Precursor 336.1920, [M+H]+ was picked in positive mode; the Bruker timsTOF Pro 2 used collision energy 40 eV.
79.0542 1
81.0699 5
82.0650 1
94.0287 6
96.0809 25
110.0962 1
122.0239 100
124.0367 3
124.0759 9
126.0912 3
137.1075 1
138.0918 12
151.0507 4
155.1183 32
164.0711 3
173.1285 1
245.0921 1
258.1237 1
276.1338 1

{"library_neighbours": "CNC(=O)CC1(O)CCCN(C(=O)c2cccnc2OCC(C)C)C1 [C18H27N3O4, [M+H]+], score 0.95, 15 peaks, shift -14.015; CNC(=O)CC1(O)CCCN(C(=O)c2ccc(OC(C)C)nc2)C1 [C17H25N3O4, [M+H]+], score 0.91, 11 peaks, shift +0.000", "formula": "C17H25N3O4", "smiles": "CNC(=O)CC1(O)CCCN(C(=O)c2cccnc2OC(C)C)C1"}
